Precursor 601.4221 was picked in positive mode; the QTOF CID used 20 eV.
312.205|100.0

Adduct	[2M+Na]+
Formula	C17H27N3O
Precursor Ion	C34H54N6NaO2+
Fragments	312.205 C17H27N3NaO+
Rdbe	6
